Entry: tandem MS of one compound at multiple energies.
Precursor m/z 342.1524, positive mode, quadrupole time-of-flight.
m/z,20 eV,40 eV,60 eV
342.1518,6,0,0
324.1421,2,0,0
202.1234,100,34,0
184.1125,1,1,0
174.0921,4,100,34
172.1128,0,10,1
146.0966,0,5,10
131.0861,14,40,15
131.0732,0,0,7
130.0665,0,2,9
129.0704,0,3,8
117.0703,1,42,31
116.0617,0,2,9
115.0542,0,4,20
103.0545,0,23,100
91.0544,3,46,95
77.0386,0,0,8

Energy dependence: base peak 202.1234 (C13H16NO+) at low CE -> 103.0545 (C8H7+) at high CE.
Ionized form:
[M+H]+
Composition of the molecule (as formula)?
C20H23NO2S
Structure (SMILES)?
O=C(NCCS(=O)Cc1ccccc1)C1(c2ccccc2)CCC1
